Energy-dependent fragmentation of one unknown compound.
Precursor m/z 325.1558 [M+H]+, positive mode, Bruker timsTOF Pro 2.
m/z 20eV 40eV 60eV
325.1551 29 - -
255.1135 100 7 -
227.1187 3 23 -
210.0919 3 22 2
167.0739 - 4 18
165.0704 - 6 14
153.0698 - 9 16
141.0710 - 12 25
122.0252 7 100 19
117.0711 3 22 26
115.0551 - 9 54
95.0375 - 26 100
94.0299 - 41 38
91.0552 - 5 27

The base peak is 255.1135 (C15H15N2O2+) when the collision energy is low and 95.0375 (C5H5NO+) when it is high.
Question: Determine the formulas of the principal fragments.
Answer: 255.1135 C15H15N2O2+; 227.1187 C14H15N2O+; 122.0252 C6H4NO2+; 117.0711 C9H9+; 115.0551 C9H7+; 95.0375 C5H5NO+; 94.0299 C5H4NO+; 91.0552 C7H7+
Question: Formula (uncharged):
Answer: C19H20N2O3
Question: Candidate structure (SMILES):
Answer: O(c1cc(C(=O)NCC2Cc3ccccc32)ccn1)C1CCOC1
Question: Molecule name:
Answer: N-({bicyclo[4.2.0]octa-1,3,5-trien-7-yl}methyl)-2-(oxolan-3-yloxy)pyridine-4-carboxamide
